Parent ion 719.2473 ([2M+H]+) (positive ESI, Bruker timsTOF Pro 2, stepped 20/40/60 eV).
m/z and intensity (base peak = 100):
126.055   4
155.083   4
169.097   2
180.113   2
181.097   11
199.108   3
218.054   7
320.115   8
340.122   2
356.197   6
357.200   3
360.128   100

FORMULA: C14H16F3N5O3
GROUPS: amide; lactam; imidazole; trifluoromethyl
SMILES: n1c[nH]c(C(F)(F)F)c1C(=O)N1CC(N2CC(C(=O)NC)CC2=O)C1
